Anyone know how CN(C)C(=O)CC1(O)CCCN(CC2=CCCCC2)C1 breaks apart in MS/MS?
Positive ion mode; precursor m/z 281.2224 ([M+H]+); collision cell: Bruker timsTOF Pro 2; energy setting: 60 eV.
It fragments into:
96.0811: 100 [C6H10N+] / 95.0860: 33 [C7H11+] / 80.0514: 18 [C5H6N+] / 81.0576: 15 [C5H7N+] / 77.0388: 11 [C6H5+] / 93.0704: 10 [C7H9+] / 79.0546: 9 [C6H7+] / 94.0662: 8 [C6H8N+]
Collision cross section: 169.1
